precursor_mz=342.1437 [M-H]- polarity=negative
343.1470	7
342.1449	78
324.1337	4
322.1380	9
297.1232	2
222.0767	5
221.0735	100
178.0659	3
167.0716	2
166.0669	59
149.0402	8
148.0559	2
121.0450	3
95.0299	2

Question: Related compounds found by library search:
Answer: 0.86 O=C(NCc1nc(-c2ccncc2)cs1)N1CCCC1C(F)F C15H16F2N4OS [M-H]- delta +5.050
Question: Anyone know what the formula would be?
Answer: C16H20F3N3O2
Question: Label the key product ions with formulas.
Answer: 324.1337 C16H17F3N3O-, 322.1380 C16H18F2N3O2-, 221.0735 C11H10FN2O2-, 166.0669 C9H9FNO-
Question: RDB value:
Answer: 7
Question: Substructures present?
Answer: amide, urea, benzene ring, piperidine, aryl fluoride
Question: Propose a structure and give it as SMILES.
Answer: c1cc(F)ccc1CC(CNC(=O)N1CCC(F)(F)CC1)C(N)=O
Question: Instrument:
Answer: Bruker timsTOF Pro 2
Question: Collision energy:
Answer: stepped 20/40/60 eV
Question: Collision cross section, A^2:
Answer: 188.2
